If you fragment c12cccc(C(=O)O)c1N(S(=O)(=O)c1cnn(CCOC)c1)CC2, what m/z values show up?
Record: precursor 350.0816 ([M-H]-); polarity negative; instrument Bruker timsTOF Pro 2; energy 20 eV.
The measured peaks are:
(125.073,2.3%)[C6H9N2O-] (188.035,5.5%) (189.035,22.4%) (242.130,6.4%) (306.092,100.0%)[C14H16N3O3S-] (350.081,4.3%)[C15H16N3O5S-]
